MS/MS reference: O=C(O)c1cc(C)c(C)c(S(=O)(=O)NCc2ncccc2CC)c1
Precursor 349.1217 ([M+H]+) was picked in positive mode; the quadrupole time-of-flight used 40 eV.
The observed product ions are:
* 77.040 | 5 <C6H5+>
* 91.055 | 6 <C7H7+>
* 92.051 | 6 <C6H6N+>
* 103.055 | 3 <C8H7+>
* 104.053 | 3
* 118.066 | 22 <C8H8N+>
* 120.082 | 100 <C8H10N+>
* 121.065 | 7 <C8H9O+>
* 135.092 | 11 <C8H11N2+>
* 149.060 | 29 <C9H9O2+>
* 165.049 | 4 <C8H9N2S+>
* 195.011 | 3 <C9H7O3S+>
* 197.027 | 7 <C9H9O3S+>
* 199.054 | 4
* 212.038 | 5 <C9H10NO3S+>
* 349.122 | 3 <C17H21N2O4S+>
Collision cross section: 183.2
